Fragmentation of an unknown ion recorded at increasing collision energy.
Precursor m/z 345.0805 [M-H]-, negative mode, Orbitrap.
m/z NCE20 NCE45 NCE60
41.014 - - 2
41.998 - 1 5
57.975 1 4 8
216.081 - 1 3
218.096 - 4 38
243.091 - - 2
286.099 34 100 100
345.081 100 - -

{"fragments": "218.096 C16H12N-", "formula": "C19H14N4OS", "smiles": "Cc1ccccc1-c1cc(C(=O)Nc2nncs2)c2ccccc2n1"}
